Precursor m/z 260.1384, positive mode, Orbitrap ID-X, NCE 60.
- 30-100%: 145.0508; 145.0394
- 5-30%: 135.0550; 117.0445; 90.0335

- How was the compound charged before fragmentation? [M+H]+
- Calc. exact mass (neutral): 259.1321
- Possible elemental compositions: C11H21ClF3N (-1.3 ppm), C9H17F4N3O (+1.3 ppm), C7H14FN9O (+2.3 ppm), C14H17N3O2 (-3.7 ppm), C6H19ClFN7O (-4.8 ppm); 6 CHNOPSFCl formulas within 5 ppm
- Suggest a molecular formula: C14H17N3O2
- What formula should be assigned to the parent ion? C14H18N3O2+
- Propose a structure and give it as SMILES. O=C(c1ccc2[nH]ncc2c1)N1CCC(CO)CC1
